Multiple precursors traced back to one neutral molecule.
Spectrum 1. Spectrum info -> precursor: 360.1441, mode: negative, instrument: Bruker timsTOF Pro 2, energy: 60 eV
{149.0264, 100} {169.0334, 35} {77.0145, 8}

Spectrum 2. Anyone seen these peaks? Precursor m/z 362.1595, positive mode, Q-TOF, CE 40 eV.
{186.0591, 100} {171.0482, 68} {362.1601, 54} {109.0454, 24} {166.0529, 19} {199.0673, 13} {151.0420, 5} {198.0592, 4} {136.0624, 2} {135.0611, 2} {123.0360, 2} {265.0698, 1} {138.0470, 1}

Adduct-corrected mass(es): 361.1514 from 360.1441 as [M-H]-; 361.1522 from 362.1595 as [M+H]+.
Question: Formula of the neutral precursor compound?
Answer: C18H18F3N5
Question: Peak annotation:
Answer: from the [M+H]+ precursor, 186.0591 C6H6F2N5+; 171.0482 C6H5F2N4+; 166.0529 C6H5FN5+; 151.0420 C6H4FN4+; 109.0454 C7H6F+
Question: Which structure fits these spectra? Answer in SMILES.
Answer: Fc1ccc(C2(CNc3ccc4nnc(C(F)F)n4n3)CCCC2)cc1
